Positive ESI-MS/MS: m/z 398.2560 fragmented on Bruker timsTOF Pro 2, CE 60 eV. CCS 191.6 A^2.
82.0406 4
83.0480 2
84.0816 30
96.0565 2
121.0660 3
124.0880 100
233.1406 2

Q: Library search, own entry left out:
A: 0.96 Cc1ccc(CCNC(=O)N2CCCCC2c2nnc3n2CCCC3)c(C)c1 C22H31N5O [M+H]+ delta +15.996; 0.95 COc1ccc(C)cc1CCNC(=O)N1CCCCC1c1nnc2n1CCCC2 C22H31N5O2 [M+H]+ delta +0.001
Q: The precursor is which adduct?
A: [M+H]+
Q: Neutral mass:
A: 397.2478
Q: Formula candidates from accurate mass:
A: C20H36N3O3P (-1.8 ppm), C22H31N5O2 (+2.4 ppm), C15H36N5O5P (+8.4 ppm); 36 CHNOPSFCl formulas within 10 ppm
Q: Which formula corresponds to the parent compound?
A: C22H31N5O2
Q: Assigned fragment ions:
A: 124.0880 C6H10N3+, 84.0816 C5H10N+, 82.0406 C3H4N3+
Q: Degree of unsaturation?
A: 10
Q: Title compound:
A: N-[2-(2-ethoxyphenyl)ethyl]-2-{5H,6H,7H,8H-[1,2,4]triazolo[4,3-a]pyridin-3-yl}piperidine-1-carboxamide
Q: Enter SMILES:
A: CCOc1ccccc1CCNC(=O)N1CCCCC1c1nnc2n1CCCC2
